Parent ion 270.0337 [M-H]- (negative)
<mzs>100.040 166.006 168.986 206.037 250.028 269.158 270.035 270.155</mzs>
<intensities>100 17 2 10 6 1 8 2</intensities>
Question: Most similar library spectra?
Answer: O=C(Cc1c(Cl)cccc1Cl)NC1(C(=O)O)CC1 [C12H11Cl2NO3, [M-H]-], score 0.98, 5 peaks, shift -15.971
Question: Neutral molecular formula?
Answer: C12H11ClFNO3
Question: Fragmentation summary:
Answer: 206.037 C11H9ClNO-, 166.006 C8H5ClNO-, 100.040 C4H6NO2-
Question: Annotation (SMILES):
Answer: C(=O)(O)C1(NC(=O)Cc2c(F)cccc2Cl)CC1
Question: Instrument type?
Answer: Bruker timsTOF Pro 2
Question: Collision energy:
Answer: 20/40/60 eV combined
Question: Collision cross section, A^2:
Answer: 170.1
